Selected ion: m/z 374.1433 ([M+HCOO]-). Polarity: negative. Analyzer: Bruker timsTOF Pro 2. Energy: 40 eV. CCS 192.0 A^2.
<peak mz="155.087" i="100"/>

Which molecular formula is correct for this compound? C19H23NO2S. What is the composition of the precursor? C20H24NO4S-. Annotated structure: CC(C(=O)NCC1(O)CCSCC1)c1ccc2ccccc2c1.
